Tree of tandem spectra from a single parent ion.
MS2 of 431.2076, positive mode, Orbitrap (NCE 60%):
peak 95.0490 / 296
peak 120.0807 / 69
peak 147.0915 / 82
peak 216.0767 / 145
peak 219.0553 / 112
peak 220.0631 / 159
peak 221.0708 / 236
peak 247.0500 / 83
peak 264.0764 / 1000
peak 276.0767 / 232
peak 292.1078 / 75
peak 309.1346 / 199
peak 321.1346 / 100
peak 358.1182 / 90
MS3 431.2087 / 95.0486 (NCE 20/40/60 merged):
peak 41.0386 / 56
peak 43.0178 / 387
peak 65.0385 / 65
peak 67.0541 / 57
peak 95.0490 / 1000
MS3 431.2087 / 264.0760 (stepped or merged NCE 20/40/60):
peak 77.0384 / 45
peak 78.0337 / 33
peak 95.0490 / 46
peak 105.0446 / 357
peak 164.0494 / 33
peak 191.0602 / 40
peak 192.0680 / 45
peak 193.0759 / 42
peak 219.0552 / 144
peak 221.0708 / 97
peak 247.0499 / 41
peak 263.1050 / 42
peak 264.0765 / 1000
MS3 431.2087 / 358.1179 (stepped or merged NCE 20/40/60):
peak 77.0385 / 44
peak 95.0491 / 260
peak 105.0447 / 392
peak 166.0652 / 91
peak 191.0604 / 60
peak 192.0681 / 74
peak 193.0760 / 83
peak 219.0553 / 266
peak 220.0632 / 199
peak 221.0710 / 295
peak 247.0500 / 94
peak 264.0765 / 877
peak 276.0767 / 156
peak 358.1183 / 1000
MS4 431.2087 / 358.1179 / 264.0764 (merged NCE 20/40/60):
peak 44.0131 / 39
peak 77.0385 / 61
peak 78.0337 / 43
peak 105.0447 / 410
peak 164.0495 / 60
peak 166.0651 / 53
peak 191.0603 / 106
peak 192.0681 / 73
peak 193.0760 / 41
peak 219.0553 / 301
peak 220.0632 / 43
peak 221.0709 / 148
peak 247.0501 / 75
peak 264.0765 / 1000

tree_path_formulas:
C25H27N4O3+, minus C19H20N4O2 gives C6H7O+
C25H27N4O3+, minus C10H17NO gives C15H10N3O2+
C25H27N4O3+, minus C4H11N gives C21H16N3O3+, minus C6H6O gives C15H10N3O2+
1. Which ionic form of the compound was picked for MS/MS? [M+H]+
2. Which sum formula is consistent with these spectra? C25H26N4O3
3. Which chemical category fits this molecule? Benzodiazines
4. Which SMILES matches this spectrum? CCN(CC)c1nc2cc(C(=O)NCc3ccc(C)o3)ccc2c(=O)n1-c1ccccc1
